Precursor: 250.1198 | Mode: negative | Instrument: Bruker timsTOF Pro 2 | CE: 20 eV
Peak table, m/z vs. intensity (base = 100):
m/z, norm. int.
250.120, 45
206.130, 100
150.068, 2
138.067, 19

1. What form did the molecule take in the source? [M-H]-
2. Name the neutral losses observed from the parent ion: CO2 (carbon dioxide) to 206.130
3. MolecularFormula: C12H17N3O3
4. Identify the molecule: 1-(4-methoxy-6-methylpyrimidin-2-yl)-4-methylpyrrolidine-3-carboxylic acid
5. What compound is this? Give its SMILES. COc1cc(C)nc(N2CC(C)C(C(=O)O)C2)n1
